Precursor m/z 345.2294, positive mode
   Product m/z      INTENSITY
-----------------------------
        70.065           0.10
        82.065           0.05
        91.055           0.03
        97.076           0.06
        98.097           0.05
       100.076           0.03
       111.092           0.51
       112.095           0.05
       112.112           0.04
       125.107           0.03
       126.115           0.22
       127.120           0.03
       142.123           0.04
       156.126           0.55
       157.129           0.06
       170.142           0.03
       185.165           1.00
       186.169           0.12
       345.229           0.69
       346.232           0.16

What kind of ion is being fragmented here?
[M+H]+
Provide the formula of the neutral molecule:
C19H28N4O2
How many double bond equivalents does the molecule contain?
8
Molecular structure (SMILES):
CCC1CN(Cc2nc(Cc3ccccc3)no2)CCN1CCOC
Instrument:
Bruker timsTOF Pro 2
CE:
20/40/60 eV combined
Collision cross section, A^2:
179.8
